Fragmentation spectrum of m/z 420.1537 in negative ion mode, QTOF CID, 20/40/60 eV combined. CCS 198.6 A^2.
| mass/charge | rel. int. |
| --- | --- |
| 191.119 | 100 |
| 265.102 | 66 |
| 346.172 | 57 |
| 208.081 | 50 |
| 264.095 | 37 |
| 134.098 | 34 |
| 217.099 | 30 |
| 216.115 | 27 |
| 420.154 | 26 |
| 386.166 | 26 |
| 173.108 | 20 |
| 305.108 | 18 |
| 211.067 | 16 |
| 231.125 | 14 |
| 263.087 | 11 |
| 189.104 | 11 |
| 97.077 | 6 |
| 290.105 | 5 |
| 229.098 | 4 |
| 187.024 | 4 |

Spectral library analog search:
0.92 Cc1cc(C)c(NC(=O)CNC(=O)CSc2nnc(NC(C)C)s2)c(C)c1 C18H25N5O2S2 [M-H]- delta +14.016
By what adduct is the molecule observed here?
[M-H]-
So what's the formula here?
C19H27N5O2S2
Major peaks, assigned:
265.102 C13H17N2O2S-; 263.087 C13H15N2O2S-; 217.099 C12H13N2O2-; 191.119 C11H15N2O-; 189.104 C11H13N2O-; 173.108 C11H13N2-; 134.098 C9H12N-
2D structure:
Cc1cc(C)c(NC(=O)CNC(=O)CSc2nnc(NC(C)(C)C)s2)c(C)c1
